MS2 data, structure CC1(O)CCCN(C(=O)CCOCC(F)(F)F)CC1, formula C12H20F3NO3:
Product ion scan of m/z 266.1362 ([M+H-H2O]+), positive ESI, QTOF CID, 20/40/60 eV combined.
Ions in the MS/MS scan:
Dominant, >30%: 266.1354 [C12H19F3NO2+], 112.1123 [C7H14N+], 95.0868 [C7H11+]
Intermediate, 5-30%: 113.0233, 83.0856 [C6H11+], 184.0581 [C6H9F3NO2+], 166.1230 [C10H16NO+], 67.0549 [C5H7+]
CCS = 154.4
